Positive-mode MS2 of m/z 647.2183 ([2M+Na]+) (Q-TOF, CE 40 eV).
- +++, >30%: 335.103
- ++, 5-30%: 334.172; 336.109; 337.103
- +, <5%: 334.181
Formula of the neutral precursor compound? C14H20N2O4S. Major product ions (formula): 335.103 C14H20N2NaO4S+.
